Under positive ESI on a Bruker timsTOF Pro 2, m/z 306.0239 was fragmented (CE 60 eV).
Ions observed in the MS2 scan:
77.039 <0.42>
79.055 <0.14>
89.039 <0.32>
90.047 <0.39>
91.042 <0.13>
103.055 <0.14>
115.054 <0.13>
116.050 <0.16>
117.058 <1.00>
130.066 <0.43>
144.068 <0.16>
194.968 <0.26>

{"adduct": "[M+H]+", "formula": "C13H12BrN3O", "smiles": "C=CCNc1cccc(Oc2ncc(Br)cn2)c1"}
